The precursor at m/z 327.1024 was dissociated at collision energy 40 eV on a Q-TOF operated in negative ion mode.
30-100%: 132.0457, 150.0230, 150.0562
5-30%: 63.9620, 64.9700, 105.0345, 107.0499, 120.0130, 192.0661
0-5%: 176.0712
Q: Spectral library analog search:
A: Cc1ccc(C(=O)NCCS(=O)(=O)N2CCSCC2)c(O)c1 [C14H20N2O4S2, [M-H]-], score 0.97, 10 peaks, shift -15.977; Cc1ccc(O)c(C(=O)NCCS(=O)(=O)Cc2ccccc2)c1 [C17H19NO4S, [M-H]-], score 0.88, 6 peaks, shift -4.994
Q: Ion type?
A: [M-H]-
Q: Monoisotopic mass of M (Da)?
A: 328.1093
Q: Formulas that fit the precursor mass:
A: C9H19Cl2FN8 (+0.9 ppm), C14H20N2O5S (+1.2 ppm), C17H25ClS2 (+3.2 ppm), C20H13FN4 (-8.4 ppm); 66 CHNOPSFCl formulas within 10 ppm
Q: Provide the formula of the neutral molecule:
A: C14H20N2O5S
Q: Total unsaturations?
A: 6
Q: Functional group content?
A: amide, phenol, sulfonamide, benzene ring, morpholine
Q: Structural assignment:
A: Cc1ccc(C(=O)NCCS(=O)(=O)N2CCOCC2)c(O)c1
Q: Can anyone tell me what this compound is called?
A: 2-hydroxy-4-methyl-N-[2-(morpholine-4-sulfonyl)ethyl]benzamide
